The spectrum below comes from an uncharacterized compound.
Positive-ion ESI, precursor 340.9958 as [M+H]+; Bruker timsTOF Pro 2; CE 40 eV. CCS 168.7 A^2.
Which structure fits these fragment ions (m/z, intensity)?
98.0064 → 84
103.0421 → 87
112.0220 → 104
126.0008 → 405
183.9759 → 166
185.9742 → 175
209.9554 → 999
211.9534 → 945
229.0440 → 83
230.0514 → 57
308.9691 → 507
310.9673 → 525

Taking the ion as [M+H]+, the neutral mass is 340.9958 - 1.0073 = 339.9885 Da.
Allowing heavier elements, C13H13BrN2O2S fits at +1.2 ppm (RDBE 8).
Fragment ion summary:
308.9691 C12H10BrN2OS+, loss of methanol (CH4O)
230.0514 C12H10N2OS+, loss of CH4BrO
229.0440 C12H9N2OS+, loss of CH5BrO
209.9554 C8H5BrNO+, loss of C5H9NOS
183.9759 C7H7BrN+, loss of C6H7NO2S
126.0008 C5H4NOS+, loss of C8H10BrNO
98.0064 C4H4NS+, loss of C9H10BrNO2
Structural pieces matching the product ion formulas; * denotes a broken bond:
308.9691 *Cc1c(Br)cccc1NC(=O)c1scnc1C
230.0514 *Cc1c(*)cccc1NC(=O)c1scnc1C
229.0440 *Cc1c(*)cccc1NC(=O)c1scnc1C
209.9554 *Cc1c(Br)cccc1NC(*)=O
The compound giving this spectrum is N-[3-bromo-2-(methoxymethyl)phenyl]-4-methyl-1,3-thiazole-5-carboxamide, C13H13BrN2O2S, SMILES c1cc(Br)c(COC)c(NC(=O)c2scnc2C)c1.
